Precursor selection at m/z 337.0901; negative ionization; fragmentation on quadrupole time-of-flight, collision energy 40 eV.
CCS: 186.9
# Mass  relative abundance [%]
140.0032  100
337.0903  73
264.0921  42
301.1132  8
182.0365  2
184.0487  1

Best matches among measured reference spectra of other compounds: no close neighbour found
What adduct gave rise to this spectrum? [M-H]-
Possible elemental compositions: C15H19ClN4OS (+1.7 ppm), C12H20ClFN4O2S (-1.7 ppm), C11H18F4O7 (-4.4 ppm), C16H14N6OS (+7.1 ppm); 90 CHNOPSFCl formulas within 10 ppm
What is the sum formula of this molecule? C15H19ClN4OS
Assigned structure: C1CN(Cc2cc(O)cc(Cl)c2)CCN(c2nc(C)ns2)C1
